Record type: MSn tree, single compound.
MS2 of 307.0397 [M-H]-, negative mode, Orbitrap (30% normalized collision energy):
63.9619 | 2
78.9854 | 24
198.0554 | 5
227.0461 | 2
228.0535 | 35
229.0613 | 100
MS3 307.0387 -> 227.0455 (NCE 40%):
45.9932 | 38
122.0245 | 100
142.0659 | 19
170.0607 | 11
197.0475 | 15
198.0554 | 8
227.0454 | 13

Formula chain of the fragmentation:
C13H11N2O5S- -(CH4O2S)-> C12H7N2O3-
- Candidate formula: C13H12N2O5S
- How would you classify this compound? Benzene and substituted derivatives / Diphenylethers
- Name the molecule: nimesulide
- Proposed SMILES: CS(=O)(=O)Nc1ccc([N+](=O)[O-])cc1Oc1ccccc1
